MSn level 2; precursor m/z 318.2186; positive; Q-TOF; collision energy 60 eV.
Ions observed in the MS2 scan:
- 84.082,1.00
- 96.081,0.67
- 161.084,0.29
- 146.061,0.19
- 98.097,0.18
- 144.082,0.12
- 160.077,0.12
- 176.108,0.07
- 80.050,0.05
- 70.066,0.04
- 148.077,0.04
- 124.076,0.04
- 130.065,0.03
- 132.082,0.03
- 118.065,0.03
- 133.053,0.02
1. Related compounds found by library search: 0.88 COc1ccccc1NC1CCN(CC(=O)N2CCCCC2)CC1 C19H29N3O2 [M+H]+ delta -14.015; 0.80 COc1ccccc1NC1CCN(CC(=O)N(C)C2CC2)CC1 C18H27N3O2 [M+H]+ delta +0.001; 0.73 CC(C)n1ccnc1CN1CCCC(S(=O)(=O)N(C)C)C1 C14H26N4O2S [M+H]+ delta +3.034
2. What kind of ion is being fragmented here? [M+H]+
3. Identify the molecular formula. C18H27N3O2
4. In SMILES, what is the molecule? COc1ccccc1NC1CCN(CC(=O)N2CCCC2)CC1
